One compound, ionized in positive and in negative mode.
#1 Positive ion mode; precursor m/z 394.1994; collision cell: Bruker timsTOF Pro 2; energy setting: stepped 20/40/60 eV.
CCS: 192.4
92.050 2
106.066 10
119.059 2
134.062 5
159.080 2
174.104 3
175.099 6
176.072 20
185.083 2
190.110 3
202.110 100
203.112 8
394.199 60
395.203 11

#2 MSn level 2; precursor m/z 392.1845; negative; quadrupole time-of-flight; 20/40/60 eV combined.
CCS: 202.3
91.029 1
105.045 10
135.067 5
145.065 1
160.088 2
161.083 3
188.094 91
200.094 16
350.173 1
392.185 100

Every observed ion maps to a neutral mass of 393.1921 from 394.1994 as [M+H]+, 393.1918 from 392.1845 as [M-H]-.
{"formula": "C20H23N7O2", "fragments": "from the [M+H]+ precursor, 202.110 C10H12N5+; 176.072 C10H10NO2+; 175.099 C9H11N4+; 134.062 C8H8NO+; 106.066 C7H8N+", "smiles": "CCc1nnc(C2CN(C(=O)c3cccc(CNC(C)=O)c3)Cc3c[nH]nc32)[nH]1"}
